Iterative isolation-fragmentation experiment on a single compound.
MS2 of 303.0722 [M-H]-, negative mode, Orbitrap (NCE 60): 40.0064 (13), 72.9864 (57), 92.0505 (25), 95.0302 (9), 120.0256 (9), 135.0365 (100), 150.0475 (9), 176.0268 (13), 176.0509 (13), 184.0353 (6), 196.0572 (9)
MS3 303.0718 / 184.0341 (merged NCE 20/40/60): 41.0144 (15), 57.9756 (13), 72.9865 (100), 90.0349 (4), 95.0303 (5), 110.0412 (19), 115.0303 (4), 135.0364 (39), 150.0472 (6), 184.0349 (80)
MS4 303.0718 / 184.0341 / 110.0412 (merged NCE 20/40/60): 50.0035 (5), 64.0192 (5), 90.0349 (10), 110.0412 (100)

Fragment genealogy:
C14H12FN4OS-, minus C7H5NO gives C7H7FN3S-, minus CH2N2S gives C6H5FN-
formula	C14H13FN4OS
smiles	c1cc(F)ccc1NC(=S)NNC(=O)Nc1ccccc1
